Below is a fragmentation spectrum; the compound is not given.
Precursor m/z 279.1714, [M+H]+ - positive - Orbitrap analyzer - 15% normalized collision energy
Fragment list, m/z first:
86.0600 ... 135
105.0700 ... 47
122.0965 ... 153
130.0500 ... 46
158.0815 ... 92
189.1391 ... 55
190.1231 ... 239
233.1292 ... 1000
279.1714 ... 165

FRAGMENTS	233.1292 C13H17N2O2+, 190.1231 C12H16NO+, 158.0815 C7H12NO3+, 122.0965 C8H12N+, 86.0600 C4H8NO+
FORMULA	C15H22N2O3
NAME	santacruzamate A
SMILES	CCOC(=O)NCCCC(=O)NCCc1ccccc1
